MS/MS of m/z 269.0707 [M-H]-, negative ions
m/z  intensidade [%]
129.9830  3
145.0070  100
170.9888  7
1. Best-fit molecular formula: C10H14N4O3S
2. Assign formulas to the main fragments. 145.0070 C4H5N2O2S-, 129.9830 C3H2N2O2S-
3. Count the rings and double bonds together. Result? 6
4. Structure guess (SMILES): CC(C)c1noc(Cn2ccnc2S(C)(=O)=O)n1
5. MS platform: Bruker timsTOF Pro 2
6. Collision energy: 20 eV
7. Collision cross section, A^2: 159.2
